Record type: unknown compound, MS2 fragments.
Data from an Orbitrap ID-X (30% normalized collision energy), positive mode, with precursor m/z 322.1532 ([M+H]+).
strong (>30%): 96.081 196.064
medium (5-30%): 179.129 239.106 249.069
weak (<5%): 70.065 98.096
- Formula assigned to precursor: C14H21ClN7+
- Annotated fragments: 239.106 C11H16ClN4+; 196.064 C9H11ClN3+; 96.081 C6H10N+
- Precursor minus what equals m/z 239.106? C3H5N3
- State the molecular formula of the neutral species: C14H20ClN7
- Sum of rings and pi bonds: 8
- Which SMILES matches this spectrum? CN(c1ncc(Cl)cn1)C1CCN(Cc2ncnn2C)CC1
